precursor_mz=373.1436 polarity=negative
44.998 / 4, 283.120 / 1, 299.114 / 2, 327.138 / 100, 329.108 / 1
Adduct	[M+HCOO]-
Neutral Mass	328.1457
Formula	C15H24N2O4S
Smiles	CCCCS(=O)(=O)NCC1CCN(C(=O)c2ccoc2)CC1
Instrument	Orbitrap ID-X
Collision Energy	NCE 15%
